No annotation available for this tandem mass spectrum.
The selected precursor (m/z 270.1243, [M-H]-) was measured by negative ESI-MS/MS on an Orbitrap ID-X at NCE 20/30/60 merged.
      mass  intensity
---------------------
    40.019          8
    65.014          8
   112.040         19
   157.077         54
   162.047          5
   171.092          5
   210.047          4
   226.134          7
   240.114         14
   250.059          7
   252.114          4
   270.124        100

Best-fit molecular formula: C15H17N3O2. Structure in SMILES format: Cc1ccc(-c2cc(C(=O)NC3(CO)CC3)[nH]n2)cc1.
